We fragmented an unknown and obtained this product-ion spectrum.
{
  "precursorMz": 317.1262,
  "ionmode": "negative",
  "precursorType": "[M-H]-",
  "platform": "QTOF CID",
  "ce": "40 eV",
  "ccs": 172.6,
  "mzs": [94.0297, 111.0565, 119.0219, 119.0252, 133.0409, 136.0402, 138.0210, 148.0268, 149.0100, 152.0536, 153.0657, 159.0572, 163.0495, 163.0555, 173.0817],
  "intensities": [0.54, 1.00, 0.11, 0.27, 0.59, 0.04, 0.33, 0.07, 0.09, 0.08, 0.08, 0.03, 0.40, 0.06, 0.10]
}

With [M-H]- as the ion type, we get M = 317.1262 + 1.0073 = 318.1335.
The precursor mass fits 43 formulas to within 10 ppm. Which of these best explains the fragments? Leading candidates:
C12H19FN4O5 -1.5 ppm, 98%
C15H18N4O4 +2.1 ppm, 100%
C9H19N8O3P +5.4 ppm, 100%
C12H22N4O4S -8.5 ppm, 97%
Equal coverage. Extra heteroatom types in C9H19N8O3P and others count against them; C15H18N4O4 stands (+2.1 ppm, RDBE 9).
Candidate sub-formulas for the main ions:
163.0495 C8H7N2O2-, loss of C7H10N2O2
133.0409 C7H5N2O-, loss of C8H12N2O3
119.0252 C6H3N2O-, loss of C9H14N2O3
111.0565 C5H7N2O-, loss of C10H10N2O3
94.0297 C5H4NO-, loss of C10H13N3O3
Cleaved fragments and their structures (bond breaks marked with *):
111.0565 *c1nnc(C(C)C)o1
94.0297 *c1ncccc1O
Identified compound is 2-{2-[5-(propan-2-yl)-1,3,4-oxadiazol-2-yl]morpholine-4-carbonyl}pyridin-3-ol; C15H18N4O4; CC(C)c1nnc(C2CN(C(=O)c3ncccc3O)CCO2)o1
